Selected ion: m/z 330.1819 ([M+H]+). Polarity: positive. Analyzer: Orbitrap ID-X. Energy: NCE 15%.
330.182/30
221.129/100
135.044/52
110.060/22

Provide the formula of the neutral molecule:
C18H23N3O3
Top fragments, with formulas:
221.129 C12H17N2O2+; 135.044 C8H7O2+; 110.060 C6H8NO+
Identify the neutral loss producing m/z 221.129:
C6H7NO
What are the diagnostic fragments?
135.044 = methylenedioxybenzyl or methoxybenzoyl
From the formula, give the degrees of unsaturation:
9
SMILES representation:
COc1ccccc1C(=O)N1CCN(Cc2c(C)noc2C)CC1
